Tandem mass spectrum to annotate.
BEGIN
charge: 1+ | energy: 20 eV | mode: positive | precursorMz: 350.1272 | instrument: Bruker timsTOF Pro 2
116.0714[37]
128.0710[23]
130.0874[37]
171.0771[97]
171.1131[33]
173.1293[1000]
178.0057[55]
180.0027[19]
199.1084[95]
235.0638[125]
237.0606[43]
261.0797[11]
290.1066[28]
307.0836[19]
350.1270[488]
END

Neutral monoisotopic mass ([M+H]+): 350.1272 - 1.0073 = 349.1199 Da
Within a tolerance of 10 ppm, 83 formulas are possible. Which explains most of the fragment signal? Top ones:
C17H20ClN3O3 +1.7 ppm, 96%
C16H20N3O4P +2.2 ppm, 96%
C15H16FN5O4 +3.7 ppm, 99%
On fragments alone C17H20ClN3O3 and C15H16FN5O4 are a draw. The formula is C17H20ClN3O3 (+1.7 ppm, RDBE 9).
Diagnostic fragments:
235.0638 C12H12ClN2O+, loss of C5H9NO2
199.1084 C9H15N2O3+, loss of C8H6ClN
178.0057 C9H5ClNO+, loss of C8H16N2O2
173.1293 C8H17N2O2+, loss of C9H4ClNO
171.1131 C8H15N2O2+, loss of C9H6ClNO
171.0771 C7H11N2O3+, loss of C10H10ClN
130.0874 C6H12NO2+, loss of C11H9ClN2O
116.0714 C5H10NO2+, loss of C12H11ClN2O
Candidate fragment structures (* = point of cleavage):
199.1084 *C(=O)N1CCCN(CC(=O)OC)CC1
178.0057 *C(=O)c1cc2ccc(Cl)cc2[nH]1
173.1293 *N1CCCN(CC(=O)OC)CC1
171.1131 *N1CCCN(CC(=O)OC)CC1
Correct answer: COC(=O)CN1CCCN(C(=O)c2cc3ccc(Cl)cc3[nH]2)CC1 with formula C17H20ClN3O3
